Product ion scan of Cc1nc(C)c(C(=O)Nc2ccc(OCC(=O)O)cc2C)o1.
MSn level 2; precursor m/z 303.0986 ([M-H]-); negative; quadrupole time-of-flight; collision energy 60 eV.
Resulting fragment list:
strong (>30%): 92.0504 96.0452 120.0459 121.0535 132.0452 148.0405
medium (5-30%): 82.0300 90.0367 117.0215 117.0249 131.0366 134.0236
Collision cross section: 171.2
